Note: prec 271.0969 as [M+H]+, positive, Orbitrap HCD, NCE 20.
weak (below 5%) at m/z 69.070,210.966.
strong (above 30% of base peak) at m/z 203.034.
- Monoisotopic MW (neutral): 270.0892
- Deduce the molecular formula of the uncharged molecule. C16H14O4
- Characteristic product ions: 69.070 = prenyl cation
- Structural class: Coumarins and derivatives / Furanocoumarins
- Biosynthetic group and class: Shikimates and Phenylpropanoids; Coumarins; Furocoumarins
- In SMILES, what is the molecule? CC(C)=CCOc1c2ccoc2cc2oc(=O)ccc12
- Compound: Isoimperatorin
- Organisms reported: Angelica dahurica, Glehnia littoralis, Prangos latiloba, Angelica archangelica, among others
